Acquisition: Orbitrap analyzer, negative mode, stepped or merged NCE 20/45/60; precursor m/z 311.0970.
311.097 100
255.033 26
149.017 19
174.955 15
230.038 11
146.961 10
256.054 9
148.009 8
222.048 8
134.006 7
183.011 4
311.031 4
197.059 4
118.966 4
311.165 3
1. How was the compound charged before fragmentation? [M-H]-
2. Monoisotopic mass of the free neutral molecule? 312.1045
3. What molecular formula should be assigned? C16H16N4OS
4. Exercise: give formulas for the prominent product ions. 256.054 C13H10N3OS-; 255.033 C12H7N4OS-; 230.038 C11H8N3OS-
5. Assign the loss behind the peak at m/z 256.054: C3H5N
6. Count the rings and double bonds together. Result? 11
7. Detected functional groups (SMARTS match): benzene ring; pyrazole; thiazole
8. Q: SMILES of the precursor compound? n1(-c2nc3ccccc3s2)[nH]c(C)c(C(C)=NC2CC2)c1=O
